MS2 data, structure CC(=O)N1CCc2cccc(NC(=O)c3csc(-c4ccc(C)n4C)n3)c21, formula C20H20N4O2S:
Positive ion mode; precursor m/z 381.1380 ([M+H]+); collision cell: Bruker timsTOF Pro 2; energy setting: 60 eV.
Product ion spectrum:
120.069 <3> = C7H8N2+
126.038 <2>
133.077 <100> = C8H9N2+
157.077 <4> = C10H9N2+
177.049 <5> = C9H9N2S+
200.041 <3> = C11H8N2S+
201.049 <10> = C11H9N2S+
205.043 <3> = C10H9N2OS+
321.118 <2> = C18H17N4S+
Collision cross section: 193.6
